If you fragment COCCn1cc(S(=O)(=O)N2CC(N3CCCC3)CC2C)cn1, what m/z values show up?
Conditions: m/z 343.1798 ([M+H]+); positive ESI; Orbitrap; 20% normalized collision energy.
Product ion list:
111.092 90 C6H11N2+
112.099 139 C6H12N2+
272.107 25 C11H18N3O3S+
301.133 234 C12H21N4O3S+
343.180 999 C15H27N4O3S+
